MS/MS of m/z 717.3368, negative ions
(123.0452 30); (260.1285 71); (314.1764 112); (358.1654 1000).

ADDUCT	[2M-H]-
FORMULA	C20H25NO5
SMILES	COc1ccc(C(=O)N2CC(C(=O)O)C(C3CC3)C2)c(OCC2CC2)c1
INSTRUMENT	Bruker timsTOF Pro 2
COLLISION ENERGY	stepped 20/40/60 eV
CCS	256.1
